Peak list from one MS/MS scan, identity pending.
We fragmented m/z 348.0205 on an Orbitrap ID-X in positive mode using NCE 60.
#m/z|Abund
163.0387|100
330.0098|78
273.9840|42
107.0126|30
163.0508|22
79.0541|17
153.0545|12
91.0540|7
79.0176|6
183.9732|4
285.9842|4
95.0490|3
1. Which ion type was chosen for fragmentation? [M+H]+
2. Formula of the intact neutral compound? C15H10ClN3O3S
3. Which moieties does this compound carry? amide, benzene ring, aryl chloride
4. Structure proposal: O=C(Nc1c(Cl)ccc2nsnc12)c1ccc2c(c1)OCCO2
